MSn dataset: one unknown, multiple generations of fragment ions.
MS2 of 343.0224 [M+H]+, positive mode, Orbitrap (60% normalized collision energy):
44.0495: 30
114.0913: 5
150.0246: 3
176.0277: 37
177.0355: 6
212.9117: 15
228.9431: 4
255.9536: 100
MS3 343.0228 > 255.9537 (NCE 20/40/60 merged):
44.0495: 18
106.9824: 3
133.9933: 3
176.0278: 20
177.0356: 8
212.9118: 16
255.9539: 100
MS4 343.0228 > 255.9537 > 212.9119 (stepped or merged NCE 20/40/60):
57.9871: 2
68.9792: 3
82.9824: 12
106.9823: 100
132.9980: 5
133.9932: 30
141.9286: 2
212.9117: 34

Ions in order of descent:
C12H16BrN4OS+ -(C4H9NO)-> C8H7BrN3S+ -(C2H5N)-> C6H2BrN2S+
Q: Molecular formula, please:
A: C12H15BrN4OS
Q: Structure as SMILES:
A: Brc1cc2ncnc(NCCN3CCOCC3)c2s1
